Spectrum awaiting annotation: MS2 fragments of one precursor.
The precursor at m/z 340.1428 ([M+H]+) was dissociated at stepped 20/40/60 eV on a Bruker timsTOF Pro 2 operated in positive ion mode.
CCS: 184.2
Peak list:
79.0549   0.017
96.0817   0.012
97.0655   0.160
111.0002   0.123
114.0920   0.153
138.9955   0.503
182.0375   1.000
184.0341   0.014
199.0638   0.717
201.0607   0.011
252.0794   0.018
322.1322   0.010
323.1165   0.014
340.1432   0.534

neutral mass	339.1350
fragments	199.0638 C9H12ClN2O+; 182.0375 C9H9ClNO+; 138.9955 C7H4ClO+; 114.0920 C6H12NO+; 111.0002 C6H4Cl+; 97.0655 C6H9O+
formula	C16H22ClN3O3
rdbe	7
groups	amide, primary amine, benzene ring, aryl chloride
smiles	NC(C(=O)NCCNC(=O)c1ccc(Cl)cc1)C1CCOCC1
